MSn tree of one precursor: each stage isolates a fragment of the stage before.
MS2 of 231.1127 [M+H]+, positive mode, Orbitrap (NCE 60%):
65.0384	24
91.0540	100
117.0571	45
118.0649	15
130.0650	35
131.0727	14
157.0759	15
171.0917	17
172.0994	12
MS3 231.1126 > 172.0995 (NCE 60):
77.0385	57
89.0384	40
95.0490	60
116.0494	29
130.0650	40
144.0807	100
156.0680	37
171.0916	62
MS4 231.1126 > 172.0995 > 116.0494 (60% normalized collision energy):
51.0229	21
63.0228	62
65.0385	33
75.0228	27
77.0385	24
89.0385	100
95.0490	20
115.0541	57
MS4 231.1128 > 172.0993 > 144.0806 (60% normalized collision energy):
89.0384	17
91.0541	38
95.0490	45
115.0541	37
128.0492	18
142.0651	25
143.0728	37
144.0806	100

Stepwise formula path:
C13H15N2O2+ -(C2H3O2)-> C11H12N2+ -(CH2N)-> C10H10N+
1. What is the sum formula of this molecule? C13H14N2O2
2. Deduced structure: CCc1c(C(=O)O)cnn1-c1ccccc1C
3. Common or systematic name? 5-ethyl-1-(2-methylphenyl)-1H-pyrazole-4-carboxylic acid
